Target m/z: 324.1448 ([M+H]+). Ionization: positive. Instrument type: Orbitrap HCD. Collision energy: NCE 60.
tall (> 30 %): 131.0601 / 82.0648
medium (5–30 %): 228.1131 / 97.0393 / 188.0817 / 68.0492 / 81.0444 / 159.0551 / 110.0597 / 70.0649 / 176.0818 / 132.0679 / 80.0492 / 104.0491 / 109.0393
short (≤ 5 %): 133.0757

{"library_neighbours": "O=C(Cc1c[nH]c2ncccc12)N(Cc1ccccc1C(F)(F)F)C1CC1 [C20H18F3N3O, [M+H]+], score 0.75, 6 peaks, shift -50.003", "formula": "C17H17N5O2", "fragments": "228.1131 C13H14N3O+, 188.0817 C10H10N3O+, 131.0601 C8H7N2+, 97.0393 C4H5N2O+, 82.0648 C5H8N+", "rdbe": "12", "smiles": "O=C(Cn1cnc2ccccc21)N1CCC(Oc2cnccn2)C1"}
